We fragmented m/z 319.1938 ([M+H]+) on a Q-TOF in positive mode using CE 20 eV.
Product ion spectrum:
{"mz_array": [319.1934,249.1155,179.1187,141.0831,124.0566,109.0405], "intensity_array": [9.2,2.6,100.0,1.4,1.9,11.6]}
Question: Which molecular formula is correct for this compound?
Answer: C17H23FN4O
Question: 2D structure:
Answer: CCC(CC)n1ncc(C(=O)NC(C)c2ccc(F)cn2)c1C
